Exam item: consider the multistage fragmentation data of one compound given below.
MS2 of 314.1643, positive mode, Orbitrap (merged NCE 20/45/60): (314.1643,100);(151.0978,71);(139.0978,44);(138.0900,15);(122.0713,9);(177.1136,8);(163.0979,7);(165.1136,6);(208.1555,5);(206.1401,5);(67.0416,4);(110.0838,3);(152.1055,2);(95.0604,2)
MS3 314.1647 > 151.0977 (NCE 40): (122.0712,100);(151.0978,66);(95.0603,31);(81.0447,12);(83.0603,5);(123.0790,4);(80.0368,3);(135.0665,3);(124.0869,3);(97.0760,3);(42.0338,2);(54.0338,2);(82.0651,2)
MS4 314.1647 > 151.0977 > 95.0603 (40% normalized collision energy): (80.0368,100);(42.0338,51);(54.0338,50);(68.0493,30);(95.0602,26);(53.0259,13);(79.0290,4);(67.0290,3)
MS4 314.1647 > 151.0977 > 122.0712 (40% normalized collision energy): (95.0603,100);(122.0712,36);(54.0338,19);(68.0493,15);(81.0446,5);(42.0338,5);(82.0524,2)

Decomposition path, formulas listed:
C13H24N5O2S+ -(C6H13NO2S)-> C7H11N4+ -(C2H4N2)-> C5H7N2+
C13H24N5O2S+ -(C6H13NO2S)-> C7H11N4+ -(CH3N)-> C6H8N3+
ADDUCT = [M+H]+
FORMULA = C13H23N5O2S
SMILES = n1ncc(N(C)C)cc1N1CCN(S(=O)(=O)CCC)CC1
